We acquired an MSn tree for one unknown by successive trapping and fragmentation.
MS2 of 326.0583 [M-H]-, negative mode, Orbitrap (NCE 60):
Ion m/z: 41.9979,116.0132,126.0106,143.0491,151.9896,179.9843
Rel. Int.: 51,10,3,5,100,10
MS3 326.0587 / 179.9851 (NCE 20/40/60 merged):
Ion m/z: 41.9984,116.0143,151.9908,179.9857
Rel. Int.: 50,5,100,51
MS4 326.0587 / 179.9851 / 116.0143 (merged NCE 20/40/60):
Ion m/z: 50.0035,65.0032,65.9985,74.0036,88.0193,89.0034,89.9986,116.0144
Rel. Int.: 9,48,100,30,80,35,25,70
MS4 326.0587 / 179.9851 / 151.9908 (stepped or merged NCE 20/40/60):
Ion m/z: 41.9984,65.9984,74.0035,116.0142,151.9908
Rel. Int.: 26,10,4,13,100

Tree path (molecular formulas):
C18H13ClNO3-, minus C10H10O gives C8H3ClNO2-, minus CHClO gives C7H2NO-
C18H13ClNO3-, minus C10H10O gives C8H3ClNO2-, minus CO gives C7H3ClNO-
formula: C18H14ClNO3
smiles: C1(=O)c2ccccc2CCC1C1(O)C(=O)Nc2ccc(Cl)cc21
name: 5-chloro-3-hydroxy-3-(1-oxo-1,2,3,4-tetrahydro-2-naphthalenyl)-1,3-dihydro-2H-indol-2-one
